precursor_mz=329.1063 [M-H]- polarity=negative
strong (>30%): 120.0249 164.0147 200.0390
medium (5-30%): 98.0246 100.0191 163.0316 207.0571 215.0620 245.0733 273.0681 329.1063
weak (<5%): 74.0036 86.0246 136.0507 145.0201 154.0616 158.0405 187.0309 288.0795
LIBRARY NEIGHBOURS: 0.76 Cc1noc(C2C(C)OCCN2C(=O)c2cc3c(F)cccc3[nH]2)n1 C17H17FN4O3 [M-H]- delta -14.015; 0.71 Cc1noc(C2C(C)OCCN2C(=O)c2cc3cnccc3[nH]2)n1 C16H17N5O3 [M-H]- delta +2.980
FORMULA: C16H15FN4O3
RDBE: 11
SMILES: Cc1noc(C2C(C)OCCN2C(=O)c2ccc(F)c(C#N)c2)n1
INSTRUMENT: Bruker timsTOF Pro 2
COLLISION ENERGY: stepped 20/40/60 eV
CCS: 169.1
